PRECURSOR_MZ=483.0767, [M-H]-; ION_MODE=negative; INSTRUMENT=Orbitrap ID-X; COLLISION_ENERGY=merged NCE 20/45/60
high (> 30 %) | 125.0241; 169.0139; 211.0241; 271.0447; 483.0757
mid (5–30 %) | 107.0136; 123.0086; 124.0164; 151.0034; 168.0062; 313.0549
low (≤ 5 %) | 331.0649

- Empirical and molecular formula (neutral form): C20H20O14
- Connectivity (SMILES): O=C(OCC1OC(OC(=O)c2cc(O)c(O)c(O)c2)C(O)C(O)C1O)c1cc(O)c(O)c(O)c1
- Producer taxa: Phyllanthus emblica, Terminalia chebula, Vachellia tortilis, among others
